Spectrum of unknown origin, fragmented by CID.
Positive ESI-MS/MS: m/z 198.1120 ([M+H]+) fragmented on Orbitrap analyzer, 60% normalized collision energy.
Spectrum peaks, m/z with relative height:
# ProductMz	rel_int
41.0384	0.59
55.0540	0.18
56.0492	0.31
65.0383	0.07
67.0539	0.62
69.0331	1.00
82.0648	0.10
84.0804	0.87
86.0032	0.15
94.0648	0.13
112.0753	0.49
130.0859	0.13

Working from [M+H]+: M = 198.1120 - 1.0073 = 197.1047 Da.
Neutral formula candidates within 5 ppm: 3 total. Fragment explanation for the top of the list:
C8H17F2NS -1.3 ppm, 42%
C5H16ClN5O +2.0 ppm, 0%
C10H15NO3 -2.4 ppm, 97%
Under C10H15NO3, m/z 69.0331 reads as C4H5O+; under C8H17F2NS it has no valid formula.
The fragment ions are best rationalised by C10H15NO3 (delta -2.4 ppm, RDBE 4).
Can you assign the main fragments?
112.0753 C6H10NO+, loss of C4H6O2
84.0804 C5H10N+, loss of C5H6O3; tetrahydropyridinium (piperidine type)
69.0331 C4H5O+, loss of C6H11NO2
67.0539 C5H7+, loss of C5H9NO3
56.0492 C3H6N+, loss of C7H10O3
55.0540 C4H7+, loss of C6H9NO3
41.0384 C3H5+, loss of C7H11NO3
Result: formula C10H15NO3, SMILES O=C(O)C1CCN(C(=O)C2CC2)CC1
